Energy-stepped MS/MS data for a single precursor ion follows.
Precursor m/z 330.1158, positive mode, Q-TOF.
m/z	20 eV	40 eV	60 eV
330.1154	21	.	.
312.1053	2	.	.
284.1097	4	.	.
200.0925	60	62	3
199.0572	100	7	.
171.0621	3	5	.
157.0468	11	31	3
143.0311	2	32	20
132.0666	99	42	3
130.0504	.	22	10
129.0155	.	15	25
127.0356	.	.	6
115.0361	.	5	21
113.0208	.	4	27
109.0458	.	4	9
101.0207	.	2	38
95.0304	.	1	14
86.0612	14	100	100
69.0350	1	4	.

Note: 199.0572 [C10H9F2O2+] is the top peak at low CE, replaced by 86.0612 [C4H8NO+] once the energy is high.
Determine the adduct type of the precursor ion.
[M+H]+
Q: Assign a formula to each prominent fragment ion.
199.0572 C10H9F2O2+; 157.0468 C8H7F2O+; 143.0311 C7H5F2O+; 132.0666 C5H10NO3+; 130.0504 C5H8NO3+; 129.0155 C6H3F2O+; 115.0361 C6H5F2+; 113.0208 C6H3F2+
Formula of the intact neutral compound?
C15H17F2NO5
Annotation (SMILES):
O=C(O)C1COCCN1C(=O)CCCOc1ccc(F)cc1F
